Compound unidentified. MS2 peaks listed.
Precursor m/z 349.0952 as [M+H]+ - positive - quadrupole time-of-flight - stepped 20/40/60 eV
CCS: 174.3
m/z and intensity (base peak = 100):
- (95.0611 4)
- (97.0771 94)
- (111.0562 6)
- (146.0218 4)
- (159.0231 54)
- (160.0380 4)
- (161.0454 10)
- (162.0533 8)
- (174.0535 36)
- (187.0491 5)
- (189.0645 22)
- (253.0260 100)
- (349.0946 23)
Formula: C13H15F3N4O2S
Name: 1,5-dimethyl-N-{2-[5-(trifluoromethyl)pyridin-2-yl]ethyl}-1H-pyrazole-4-sulfonamide
Smiles: Cc1c(S(=O)(=O)NCCc2ccc(C(F)(F)F)cn2)cnn1C
